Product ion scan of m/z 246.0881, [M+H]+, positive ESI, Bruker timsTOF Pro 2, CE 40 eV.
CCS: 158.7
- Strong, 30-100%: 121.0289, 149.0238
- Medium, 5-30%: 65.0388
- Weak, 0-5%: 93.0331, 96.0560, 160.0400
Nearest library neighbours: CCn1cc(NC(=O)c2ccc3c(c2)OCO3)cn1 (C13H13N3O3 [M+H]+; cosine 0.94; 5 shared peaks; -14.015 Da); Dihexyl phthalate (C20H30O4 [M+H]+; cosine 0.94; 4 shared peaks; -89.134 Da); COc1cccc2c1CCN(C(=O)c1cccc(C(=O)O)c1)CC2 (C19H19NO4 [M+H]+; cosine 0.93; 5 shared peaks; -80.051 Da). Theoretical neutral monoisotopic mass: 245.0800. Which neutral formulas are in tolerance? C6H17Cl2N5O (-0.8 ppm), C12H11N3O3 (+3.2 ppm), C7H17FNO5P (-8.2 ppm), C7H11F4N3O2 (+8.5 ppm); 19 CHNOPSFCl formulas within 10 ppm. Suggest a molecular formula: C12H11N3O3. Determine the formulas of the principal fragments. 149.0238 C8H5O3+; 121.0289 C7H5O2+; 96.0560 C4H6N3+; 65.0388 C5H5+. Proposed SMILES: Cn1cc(NC(=O)c2ccc3c(c2)OCO3)cn1. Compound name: N-(1-methyl-1H-pyrazol-4-yl)-1,3-dioxaindane-5-carboxamide.
